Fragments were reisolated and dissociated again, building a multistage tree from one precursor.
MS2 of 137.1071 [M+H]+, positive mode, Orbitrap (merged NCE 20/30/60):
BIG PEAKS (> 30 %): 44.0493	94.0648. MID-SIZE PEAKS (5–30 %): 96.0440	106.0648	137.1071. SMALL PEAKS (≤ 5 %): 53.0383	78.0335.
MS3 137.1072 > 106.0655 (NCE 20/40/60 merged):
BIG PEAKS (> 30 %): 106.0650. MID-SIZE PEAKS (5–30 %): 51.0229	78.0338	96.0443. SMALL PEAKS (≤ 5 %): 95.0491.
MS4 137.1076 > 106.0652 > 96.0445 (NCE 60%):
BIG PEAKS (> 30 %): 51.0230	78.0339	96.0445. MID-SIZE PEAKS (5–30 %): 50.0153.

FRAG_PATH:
C8H13N2+ -(CH5N)-> C7H8N+
Formula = C8H12N2
Class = Organonitrogen compounds / Amines
Name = betahistine
Smiles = CNCCc1ccccn1
Reported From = Caenorhabditis elegans
